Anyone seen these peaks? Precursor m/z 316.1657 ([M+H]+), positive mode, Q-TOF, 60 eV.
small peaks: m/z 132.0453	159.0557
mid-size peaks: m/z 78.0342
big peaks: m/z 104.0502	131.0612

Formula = C17H21N3O3
Smiles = O=C(Cc1cnn2ccccc12)N1CCOC(C2CCCO2)C1
